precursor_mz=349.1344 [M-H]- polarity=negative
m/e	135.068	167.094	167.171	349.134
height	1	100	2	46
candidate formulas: C16H22N4O3S (+1.2 ppm), C18H23ClF4 (-2.2 ppm), C10H25Cl2FN6O2 (+4.8 ppm), C16H27FO3S2 (+8.9 ppm), C11H20F2N8OS (-9.2 ppm); 73 CHNOPSFCl formulas within 10 ppm
formula: C16H22N4O3S
fragments: 167.094 C7H11N4O-
name: 4-[(3S,4S)-1-[(2,6-dimethylphenyl)methanesulfonyl]-4-methoxypyrrolidin-3-yl]-1H-1,2,3-triazole
smiles: COC1CN(S(=O)(=O)Cc2c(C)cccc2C)CC1c1c[nH]nn1
instrument: Bruker timsTOF Pro 2
collision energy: 20 eV
ccs: 180.8
